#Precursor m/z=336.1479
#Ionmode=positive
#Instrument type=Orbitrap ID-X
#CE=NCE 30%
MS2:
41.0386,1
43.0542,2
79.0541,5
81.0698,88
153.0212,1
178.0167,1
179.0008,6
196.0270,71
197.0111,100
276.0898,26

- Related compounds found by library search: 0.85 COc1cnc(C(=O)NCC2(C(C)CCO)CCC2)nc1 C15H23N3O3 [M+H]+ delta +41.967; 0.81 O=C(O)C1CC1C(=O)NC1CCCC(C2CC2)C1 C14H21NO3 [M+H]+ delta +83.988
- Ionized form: [M+H]+
- Formula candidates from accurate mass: C17H22ClN3O2 (+1.7 ppm), C15H21N5O2S (-2.9 ppm), C13H15F2N9 (-3.7 ppm), C16H27Cl2NO2 (-3.8 ppm); 24 CHNOPSFCl formulas within 5 ppm
- Proposed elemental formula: C17H22ClN3O2
- Determine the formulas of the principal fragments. 276.0898 C14H15ClN3O+, 196.0270 C8H7ClN3O+, 81.0698 C6H9+
- What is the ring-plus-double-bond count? 8
- Structure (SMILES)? CC(C)OC1CCC(NC(=O)c2ncc3cc(Cl)ccn23)CC1
